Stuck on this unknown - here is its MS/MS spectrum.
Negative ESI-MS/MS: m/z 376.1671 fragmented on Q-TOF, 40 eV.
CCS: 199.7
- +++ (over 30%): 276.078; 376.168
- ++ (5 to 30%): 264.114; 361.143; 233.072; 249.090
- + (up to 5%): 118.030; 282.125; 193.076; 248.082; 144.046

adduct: [M-H]-
neutral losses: CH3 (a methyl radical) to 361.143
formula: C22H23N3O3
smiles: COc1ccccc1-c1cc(NC(=O)C2CCOCC2)n(-c2ccccc2)n1
